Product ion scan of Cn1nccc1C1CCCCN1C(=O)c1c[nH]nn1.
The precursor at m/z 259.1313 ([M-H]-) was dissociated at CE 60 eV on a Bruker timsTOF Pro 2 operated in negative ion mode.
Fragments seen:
INTENSE (30-100%) | 122.036
MODERATE (5-30%) | 65.999, 150.066
FAINT (0-5%) | 93.046, 121.039
